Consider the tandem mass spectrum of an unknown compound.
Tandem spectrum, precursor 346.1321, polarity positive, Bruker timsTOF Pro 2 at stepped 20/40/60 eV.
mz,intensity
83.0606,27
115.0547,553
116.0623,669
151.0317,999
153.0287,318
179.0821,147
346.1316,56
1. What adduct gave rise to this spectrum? [M+H]+
2. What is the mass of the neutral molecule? 345.1244
3. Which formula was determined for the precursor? C18H21ClN3O2+
4. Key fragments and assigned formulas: 179.0821 C9H11N2O2+; 151.0317 C9H8Cl+; 116.0623 C9H8+; 115.0547 C9H7+
5. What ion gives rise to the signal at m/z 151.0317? C9H8Cl+
6. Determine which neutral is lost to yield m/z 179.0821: C9H10ClN
7. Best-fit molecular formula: C18H20ClN3O2
8. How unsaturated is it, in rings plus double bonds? 10
9. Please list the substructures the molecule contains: amide; benzene ring; aryl chloride
10. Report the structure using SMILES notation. O=C(CCCc1nc(C2CC2)no1)N1CCC1c1ccc(Cl)cc1
